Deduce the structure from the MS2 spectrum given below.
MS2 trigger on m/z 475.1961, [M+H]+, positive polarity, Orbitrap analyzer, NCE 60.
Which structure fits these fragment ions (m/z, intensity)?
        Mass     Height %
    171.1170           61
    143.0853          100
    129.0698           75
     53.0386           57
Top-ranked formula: C25H30O9
Structure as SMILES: C=C1CC(OC(=O)C(=CCO)COC(=O)C(C)=CCO)C2C(=C)C(=O)OC2C2C(C)C(=O)CC12
